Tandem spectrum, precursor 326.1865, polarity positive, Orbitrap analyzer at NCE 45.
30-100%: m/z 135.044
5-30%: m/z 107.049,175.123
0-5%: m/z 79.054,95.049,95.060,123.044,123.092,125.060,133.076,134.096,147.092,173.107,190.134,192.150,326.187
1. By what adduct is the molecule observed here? [M+H]+
2. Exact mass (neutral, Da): 325.1790
3. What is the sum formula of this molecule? C19H23N3O2
4. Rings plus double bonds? 10
5. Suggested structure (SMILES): Cc1ccc(O)cc1C(=O)N1CCCC2c3ncn(C)c3CCC21
